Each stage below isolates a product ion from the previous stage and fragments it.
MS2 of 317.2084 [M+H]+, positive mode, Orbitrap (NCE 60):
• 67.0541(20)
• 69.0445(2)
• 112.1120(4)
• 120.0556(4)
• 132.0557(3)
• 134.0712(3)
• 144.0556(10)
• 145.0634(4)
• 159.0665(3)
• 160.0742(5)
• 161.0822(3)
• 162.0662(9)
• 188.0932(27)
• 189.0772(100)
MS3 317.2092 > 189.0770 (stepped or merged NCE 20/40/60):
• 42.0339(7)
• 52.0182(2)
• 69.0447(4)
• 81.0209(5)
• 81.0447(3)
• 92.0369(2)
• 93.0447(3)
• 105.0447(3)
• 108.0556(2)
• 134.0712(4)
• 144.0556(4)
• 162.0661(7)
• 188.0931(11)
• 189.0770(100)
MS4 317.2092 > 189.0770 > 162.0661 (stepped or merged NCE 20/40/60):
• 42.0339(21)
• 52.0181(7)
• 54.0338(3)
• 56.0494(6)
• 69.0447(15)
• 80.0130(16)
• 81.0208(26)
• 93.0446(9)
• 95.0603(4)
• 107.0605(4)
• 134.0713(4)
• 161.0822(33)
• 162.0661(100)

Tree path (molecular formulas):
C16H25N6O+ -(C7H16N2)-> C9H9N4O+ -(CHN)-> C8H8N3O+
Determine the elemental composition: C16H24N6O. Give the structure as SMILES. Cc1nn(C)c(-n2cccn2)c1C(=O)NC1CCCC1N(C)C.
